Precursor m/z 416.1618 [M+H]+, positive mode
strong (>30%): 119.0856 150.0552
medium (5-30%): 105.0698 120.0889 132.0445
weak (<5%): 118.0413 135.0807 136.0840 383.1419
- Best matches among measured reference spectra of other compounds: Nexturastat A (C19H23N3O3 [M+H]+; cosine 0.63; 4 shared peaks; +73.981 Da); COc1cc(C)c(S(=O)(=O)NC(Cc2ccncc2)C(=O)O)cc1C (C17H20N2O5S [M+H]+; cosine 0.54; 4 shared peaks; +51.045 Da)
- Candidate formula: C24H21N3O4
- Interpreted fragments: 150.0552 C8H8NO2+, 132.0445 C8H6NO+, 105.0698 C8H9+
- Functional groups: amide, benzene ring, pyrimidine
- In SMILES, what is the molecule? O=C(NO)c1ccc(Cn2c(=O)n(CCc3ccccc3)c(=O)c3ccccc32)cc1
- Instrument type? Orbitrap ID-X
- CE: 30% (normalized)
